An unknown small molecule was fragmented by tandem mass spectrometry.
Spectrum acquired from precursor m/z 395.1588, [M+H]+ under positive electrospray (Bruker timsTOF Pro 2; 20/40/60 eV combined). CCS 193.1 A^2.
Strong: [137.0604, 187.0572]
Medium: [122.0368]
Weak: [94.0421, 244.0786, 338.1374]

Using [M+H]+, the arithmetic 395.1588 - 1.0073 gives 394.1515 Da for M.
Mass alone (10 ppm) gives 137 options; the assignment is C20H21F3N2O3, error +2.8 ppm, RDBE 10.
Assign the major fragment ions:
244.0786 C11H12F2NO3+, loss of C9H10FN
122.0368 C7H6O2+, loss of C13H16F3N2O
Substructure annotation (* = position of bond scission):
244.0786 *C(=O)N(C)Cc1ccc(OC(F)F)c(OC)c1
122.0368 *Oc1ccc(*)cc1OC
Taken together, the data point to COc1cc(CN(C)C(=O)NC2CC2c2ccc(F)cc2)ccc1OC(F)F (C20H21F3N2O3).
Chiral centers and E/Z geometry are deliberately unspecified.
